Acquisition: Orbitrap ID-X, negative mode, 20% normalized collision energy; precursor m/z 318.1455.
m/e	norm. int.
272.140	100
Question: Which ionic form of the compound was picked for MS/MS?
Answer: [M+HCOO]-
Question: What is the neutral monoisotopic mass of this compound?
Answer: 273.1477
Question: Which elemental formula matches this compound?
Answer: C15H19N3O2
Question: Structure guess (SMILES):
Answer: c1cnc2[nH]c(C(=O)NCC(O)C3CCCC3)cc2c1
